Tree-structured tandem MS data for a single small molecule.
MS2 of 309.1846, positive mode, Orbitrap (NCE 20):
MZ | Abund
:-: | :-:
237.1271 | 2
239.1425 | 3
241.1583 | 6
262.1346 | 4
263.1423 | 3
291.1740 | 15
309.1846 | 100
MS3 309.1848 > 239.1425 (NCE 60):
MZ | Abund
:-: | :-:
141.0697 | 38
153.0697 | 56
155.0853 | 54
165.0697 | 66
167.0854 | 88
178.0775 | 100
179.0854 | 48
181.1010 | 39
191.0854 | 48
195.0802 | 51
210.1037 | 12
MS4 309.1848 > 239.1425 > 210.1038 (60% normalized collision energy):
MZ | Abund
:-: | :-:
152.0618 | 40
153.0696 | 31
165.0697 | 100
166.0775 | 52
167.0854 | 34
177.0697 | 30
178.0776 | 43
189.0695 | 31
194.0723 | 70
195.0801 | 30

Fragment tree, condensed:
C21H25O2+ -(C4H6O)-> C17H19O+ -(C2H5)-> C15H14O+
adduct: [M+H]+
formula: C21H24O2
smiles: C#CC1(O)CCC2C3CCC4=CC(=O)CCC4=C3C=CC21CC
name: Gestrinone
